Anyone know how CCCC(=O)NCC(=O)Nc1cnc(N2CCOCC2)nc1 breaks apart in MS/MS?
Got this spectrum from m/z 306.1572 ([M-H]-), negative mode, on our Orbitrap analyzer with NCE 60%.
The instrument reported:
#,m/z,intensidad
1,126.0560,5
2,133.0514,7
3,134.0591,22
4,177.0407,16
5,179.0928,100
6,192.0643,22
7,236.1142,83
